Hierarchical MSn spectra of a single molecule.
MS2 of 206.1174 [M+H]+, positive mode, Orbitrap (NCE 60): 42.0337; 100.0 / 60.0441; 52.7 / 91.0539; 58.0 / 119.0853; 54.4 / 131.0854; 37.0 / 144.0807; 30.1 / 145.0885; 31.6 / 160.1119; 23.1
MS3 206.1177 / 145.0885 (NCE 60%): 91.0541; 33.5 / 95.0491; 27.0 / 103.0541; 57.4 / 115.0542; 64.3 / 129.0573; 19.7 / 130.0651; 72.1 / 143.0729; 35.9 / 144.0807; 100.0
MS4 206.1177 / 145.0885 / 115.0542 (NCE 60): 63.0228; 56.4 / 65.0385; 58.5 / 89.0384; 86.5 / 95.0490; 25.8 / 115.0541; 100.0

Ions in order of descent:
C12H16NO2+, minus C2H5O2 gives C10H11N+, minus CH4N gives C9H7+
What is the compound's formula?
C12H15NO2
Substance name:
2-(5-methyl-1,2,3,4-tetrahydroisoquinolin-2-yl)acetic acid
2D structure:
Cc1cccc2c1CCN(CC(=O)O)C2
